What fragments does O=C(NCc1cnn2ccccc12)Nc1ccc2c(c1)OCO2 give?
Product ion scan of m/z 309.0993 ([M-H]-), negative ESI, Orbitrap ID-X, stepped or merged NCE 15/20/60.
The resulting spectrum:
ms2 <- data.frame(mz = c(65.998, 90.034, 95.013, 107.037, 108.045, 134.024, 136.040, 309.100),
  intensity = c(10, 4, 12, 7, 12, 6, 100, 14),
  label = c(NA, "C6H4N-", NA, NA, "C6H6NO-", NA, "C7H6NO2-", "C16H13N4O3-"))
